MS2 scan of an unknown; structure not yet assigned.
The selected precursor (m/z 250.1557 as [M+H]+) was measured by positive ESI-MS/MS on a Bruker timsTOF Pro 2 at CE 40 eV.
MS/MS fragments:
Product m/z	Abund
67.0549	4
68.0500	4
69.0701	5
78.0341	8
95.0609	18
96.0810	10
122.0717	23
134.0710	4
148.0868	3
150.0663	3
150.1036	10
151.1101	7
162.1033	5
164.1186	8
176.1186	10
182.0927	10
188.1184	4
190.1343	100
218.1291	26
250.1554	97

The [M+H]+ assignment implies a neutral mass of 250.1557 - 1.0073 = 249.1484 Da.
Note: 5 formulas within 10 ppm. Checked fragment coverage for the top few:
C10H20FN3O3 -1.8 ppm, 11%
C13H19N3O2 +2.8 ppm, 89%
C8H20ClN7 +6.2 ppm, 7%
Since C13H19N3O2 explains more fragment intensity than any rival, it was chosen (+2.8 ppm, RDBE 6).
What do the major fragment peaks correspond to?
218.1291 C12H16N3O+, loss of methanol (CH4O)
190.1343 C11H16N3+, loss of C2H4O2
182.0927 C8H12N3O2+, loss of C5H8
176.1186 C10H14N3+, loss of C3H6O2 (methyl acetate or propionic acid)
164.1186 C9H14N3+, loss of C4H6O2
162.1033 C9H12N3+, loss of C4H8O2
150.1036 C8H12N3+, loss of C5H8O2
122.0717 C6H8N3+, loss of C7H12O2
69.0701 C5H9+, loss of C8H11N3O2
Taken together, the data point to COC(=O)C1CCc2nnc(C3CCCC3)n2C1 (C13H19N3O2).
